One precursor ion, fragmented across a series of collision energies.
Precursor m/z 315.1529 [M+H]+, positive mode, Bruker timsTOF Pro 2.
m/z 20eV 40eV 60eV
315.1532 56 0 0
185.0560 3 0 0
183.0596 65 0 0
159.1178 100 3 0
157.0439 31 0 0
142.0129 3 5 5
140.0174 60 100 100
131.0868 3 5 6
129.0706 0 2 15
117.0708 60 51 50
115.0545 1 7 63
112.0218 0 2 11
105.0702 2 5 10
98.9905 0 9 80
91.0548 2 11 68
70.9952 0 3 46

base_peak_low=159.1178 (C12H15+); base_peak_high=140.0174 (C6H6NOS+)
- Assign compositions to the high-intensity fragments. 183.0596 C8H11N2OS+; 159.1178 C12H15+; 157.0439 C6H9N2OS+; 140.0174 C6H6NOS+; 129.0706 C10H9+; 117.0708 C9H9+; 115.0545 C9H7+; 112.0218 C5H6NS+
- Chemical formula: C18H22N2OS
- Please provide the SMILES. Cc1nc(C(=O)N2C(C)CC(c3ccccc3)C2C)c(C)s1
